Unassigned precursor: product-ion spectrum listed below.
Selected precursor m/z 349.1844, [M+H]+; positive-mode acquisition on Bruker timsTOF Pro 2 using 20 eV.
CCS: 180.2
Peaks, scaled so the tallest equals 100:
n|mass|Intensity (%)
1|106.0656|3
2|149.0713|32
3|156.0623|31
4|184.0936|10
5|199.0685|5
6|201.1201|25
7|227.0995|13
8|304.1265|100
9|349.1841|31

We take [M+H]+, so the intact neutral weighs 349.1844 - 1.0073 = 348.1771 Da.
Entry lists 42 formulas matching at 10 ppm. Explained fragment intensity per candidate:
C13H20N10O2 +0.2 ppm, 69%
C13H28N6OS2 +1.5 ppm, 74%
C18H22F2N4O +2.7 ppm, 100%
The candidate C18H22F2N4O wins on explained fragment intensity; error +2.7 ppm, RDBE 9.
Here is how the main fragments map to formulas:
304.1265 C16H16F2N3O+, loss of dimethylamine or ethylamine (C2H7N)
227.0995 C11H13F2N2O+, loss of C7H10N2
201.1201 C10H15F2N2+, loss of C8H8N2O
199.0685 C9H9F2N2O+, loss of C9H14N2
184.0936 C10H12F2N+, loss of C8H11N3O
156.0623 C8H8F2N+, loss of C10H15N3O
149.0713 C8H9N2O+, loss of C10H14F2N2
Proposed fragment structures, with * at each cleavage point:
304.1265 *C(CNC(=O)NC(C)c1cccnc1)c1c(F)cccc1F
227.0995 *C(=O)NCC(c1c(F)cccc1F)N(C)C
201.1201 *NCC(c1c(F)cccc1F)N(C)C
199.0685 *NC(=O)NCC(*)c1c(F)cccc1F
Result: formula C18H22F2N4O, SMILES CC(NC(=O)NCC(c1c(F)cccc1F)N(C)C)c1cccnc1
Similar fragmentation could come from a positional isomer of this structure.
